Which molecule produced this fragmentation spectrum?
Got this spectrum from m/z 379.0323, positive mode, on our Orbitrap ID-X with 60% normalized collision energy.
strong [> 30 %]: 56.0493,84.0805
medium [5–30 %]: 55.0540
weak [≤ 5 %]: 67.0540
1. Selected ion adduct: [M+H]+
2. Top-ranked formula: C13H19BrN2O4S
3. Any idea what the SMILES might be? COc1cc(S(=O)(=O)NC2CCCNC2)c(OC)cc1Br
